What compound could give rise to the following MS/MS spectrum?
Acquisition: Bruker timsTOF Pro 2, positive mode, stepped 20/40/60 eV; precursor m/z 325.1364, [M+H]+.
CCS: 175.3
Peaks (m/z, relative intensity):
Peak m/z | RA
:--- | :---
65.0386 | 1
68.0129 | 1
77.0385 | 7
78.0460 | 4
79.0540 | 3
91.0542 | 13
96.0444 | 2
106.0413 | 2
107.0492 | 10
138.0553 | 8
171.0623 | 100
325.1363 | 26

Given [M+H]+, one obtains M = 325.1364 - 1.0073 = 324.1291 Da.
Candidates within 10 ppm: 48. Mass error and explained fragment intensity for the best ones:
C11H16N8O4 -1.0 ppm, 100%
C13H19F3N2O4 -1.8 ppm, 100%
C16H18F2N2O3 +1.8 ppm, 100%
Fragment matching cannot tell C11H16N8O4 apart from C16H18F2N2O3; the correct formula is C16H18F2N2O3 (+1.8 ppm, RDBE 8).
Working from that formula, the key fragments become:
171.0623 C9H9F2O+, loss of C7H10N2O2
138.0553 C7H8NO2+, loss of C9H11F2NO
107.0492 C7H7O+, loss of C9H12F2N2O2
91.0542 C7H7+, loss of C9H12F2N2O3; benzyl/tropylium
77.0385 C6H5+, loss of C10H14F2N2O3; phenyl
Proposed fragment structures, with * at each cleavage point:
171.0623 *Cc1cccc(OCC(F)F)c1
138.0553 *C(=O)c1c(CC)noc1C
91.0542 *Cc1cccc(*)c1
77.0385 *c1cccc(*)c1
The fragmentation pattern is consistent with CCc1noc(C)c1C(=O)NCc1cccc(OCC(F)F)c1, formula C16H18F2N2O3.
Isomers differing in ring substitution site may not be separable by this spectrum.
